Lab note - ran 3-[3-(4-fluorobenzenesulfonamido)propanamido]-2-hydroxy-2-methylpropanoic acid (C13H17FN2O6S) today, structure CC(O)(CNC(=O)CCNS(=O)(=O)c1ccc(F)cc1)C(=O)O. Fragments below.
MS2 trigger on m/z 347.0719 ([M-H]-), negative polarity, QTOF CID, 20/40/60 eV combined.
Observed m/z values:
strong (> 30 %): 347.0723 [C13H16FN2O6S-],174.0030 [C6H5FNO2S-],172.0612 [C7H10NO4-]
medium (5–30 %): 246.0248,126.0564 [C6H8NO2-],118.0512 [C4H8NO3-],110.0414
weak (≤ 5 %): 114.0564 [C5H8NO2-]
